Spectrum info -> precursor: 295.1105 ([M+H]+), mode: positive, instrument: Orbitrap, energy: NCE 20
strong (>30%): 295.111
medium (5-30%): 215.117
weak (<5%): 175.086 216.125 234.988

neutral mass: 294.1038
candidate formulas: C9H19ClN6OS (+0.9 ppm), C14H18N2O3S (-2.0 ppm), C14H21ClF2S (+4.0 ppm); 18 CHNOPSFCl formulas within 5 ppm
formula: C14H18N2O3S
fragments: 215.117 C13H15N2O+
smiles: CS(=O)(=O)C1CCN(C(=O)c2ccnc(C3CC3)c2)C1
